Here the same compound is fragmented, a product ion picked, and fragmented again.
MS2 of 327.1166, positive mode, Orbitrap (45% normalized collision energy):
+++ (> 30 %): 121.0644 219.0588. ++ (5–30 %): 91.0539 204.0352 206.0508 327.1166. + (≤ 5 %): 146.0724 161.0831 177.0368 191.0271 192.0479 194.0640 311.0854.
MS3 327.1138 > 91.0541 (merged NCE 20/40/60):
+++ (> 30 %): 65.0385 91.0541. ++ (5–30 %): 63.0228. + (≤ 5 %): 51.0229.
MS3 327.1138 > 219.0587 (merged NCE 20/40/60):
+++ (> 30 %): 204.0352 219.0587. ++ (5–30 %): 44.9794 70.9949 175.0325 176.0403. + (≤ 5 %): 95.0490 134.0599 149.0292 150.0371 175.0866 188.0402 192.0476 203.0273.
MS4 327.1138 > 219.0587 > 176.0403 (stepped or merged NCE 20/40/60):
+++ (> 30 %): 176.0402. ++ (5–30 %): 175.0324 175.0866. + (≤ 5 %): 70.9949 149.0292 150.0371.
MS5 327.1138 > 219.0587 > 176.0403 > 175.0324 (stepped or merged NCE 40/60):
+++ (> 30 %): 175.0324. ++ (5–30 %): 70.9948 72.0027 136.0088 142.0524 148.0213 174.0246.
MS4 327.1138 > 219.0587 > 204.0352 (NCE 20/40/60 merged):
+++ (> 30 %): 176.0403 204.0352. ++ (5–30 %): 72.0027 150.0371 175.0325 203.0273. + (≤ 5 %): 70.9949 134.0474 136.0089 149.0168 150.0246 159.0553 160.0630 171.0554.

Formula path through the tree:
C18H19N2O2S+ -(C11H12N2O2S)-> C7H7+
C18H19N2O2S+ -(C7H8O)-> C11H11N2OS+ -(C2H3O)-> C9H8N2S+ -(H)-> C9H7N2S+
C18H19N2O2S+ -(C7H8O)-> C11H11N2OS+ -(CH3)-> C10H8N2OS+
Question: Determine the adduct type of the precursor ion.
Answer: [M+H]+
Question: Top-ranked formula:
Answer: C18H18N2O2S
Question: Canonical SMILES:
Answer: COc1ccc(Nc2nc(Cc3cccc(OC)c3)cs2)cc1
